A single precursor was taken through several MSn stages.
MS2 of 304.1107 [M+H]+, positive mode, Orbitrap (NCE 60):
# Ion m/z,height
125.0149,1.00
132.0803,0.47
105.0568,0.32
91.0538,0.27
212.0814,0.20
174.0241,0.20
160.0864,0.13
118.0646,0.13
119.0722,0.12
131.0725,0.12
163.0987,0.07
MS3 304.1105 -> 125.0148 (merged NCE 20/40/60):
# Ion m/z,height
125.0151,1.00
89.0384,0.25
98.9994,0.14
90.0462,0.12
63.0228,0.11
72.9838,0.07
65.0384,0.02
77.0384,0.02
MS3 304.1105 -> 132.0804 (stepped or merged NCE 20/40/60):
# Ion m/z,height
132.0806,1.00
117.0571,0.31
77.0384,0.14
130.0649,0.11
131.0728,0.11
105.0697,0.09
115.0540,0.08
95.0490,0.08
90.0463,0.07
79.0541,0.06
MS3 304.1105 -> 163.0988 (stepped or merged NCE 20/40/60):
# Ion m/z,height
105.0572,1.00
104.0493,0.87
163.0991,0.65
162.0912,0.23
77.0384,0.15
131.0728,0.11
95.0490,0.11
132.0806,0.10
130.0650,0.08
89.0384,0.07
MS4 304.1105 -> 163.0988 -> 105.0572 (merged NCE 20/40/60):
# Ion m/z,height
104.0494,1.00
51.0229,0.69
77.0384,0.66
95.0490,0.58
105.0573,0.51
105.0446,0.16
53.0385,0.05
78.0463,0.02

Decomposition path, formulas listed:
C15H18N3O2S+ -(C6H8N2O2S)-> C9H10N+
C15H18N3O2S+ -(C5H5N2OS)-> C10H13NO+ -(C3H6O)-> C7H7N+
1. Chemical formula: C15H17N3O2S
2. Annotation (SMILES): S(C)c1nccc(Oc2ccc(N3CCOCC3)cc2)n1
3. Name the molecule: 4-(4-{[2-(methylsulfanyl)-4-pyrimidinyl]oxy}phenyl)morpholine
